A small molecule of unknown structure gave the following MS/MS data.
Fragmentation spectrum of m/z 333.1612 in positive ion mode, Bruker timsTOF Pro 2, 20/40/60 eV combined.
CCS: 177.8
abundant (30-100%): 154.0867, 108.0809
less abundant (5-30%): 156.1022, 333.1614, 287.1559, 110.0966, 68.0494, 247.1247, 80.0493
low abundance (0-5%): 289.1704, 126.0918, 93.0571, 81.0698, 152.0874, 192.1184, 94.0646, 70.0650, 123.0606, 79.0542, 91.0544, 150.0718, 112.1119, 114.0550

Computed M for [M+H]+: 333.1612 - 1.0073 = 332.1539
Candidate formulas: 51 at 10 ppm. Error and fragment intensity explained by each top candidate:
C18H21FN2O3 +0.9 ppm, 97%
C15H22F2N2O4 -2.5 ppm, 87%
C12H22FN6O2P +4.0 ppm, 92%
C11H18F2N8O2 +5.6 ppm, 92%
C13H24N4O4S +6.3 ppm, 90%
Top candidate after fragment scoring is C18H21FN2O3 at +0.9 ppm with RDBE 9.
Reading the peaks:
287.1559 C17H20FN2O+, loss of formic acid (or H2O + CO) (CH2O2)
156.1022 C8H14NO2+, loss of C10H8FNO
154.0867 C8H12NO2+, loss of C10H10FNO
110.0966 C7H12N+, loss of C11H10FNO3
108.0809 C7H10N+, loss of C11H12FNO3
Annotated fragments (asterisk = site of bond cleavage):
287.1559 *C1CCC(C(=O)N2CCc3ccc(F)cc3C2)N1C1CC1
156.1022 *C1CCC(C(=O)O)N1C1CC1
154.0867 *C1CCC(C(=O)O)N1C1CC1
110.0966 *C1CCC(*)N1C1CC1
Output: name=1-cyclopropyl-5-(7-fluoro-1,2,3,4-tetrahydroisoquinoline-2-carbonyl)pyrrolidine-2-carboxylic acid; formula=C18H21FN2O3; smiles=O=C(O)C1CCC(C(=O)N2CCc3ccc(F)cc3C2)N1C1CC1
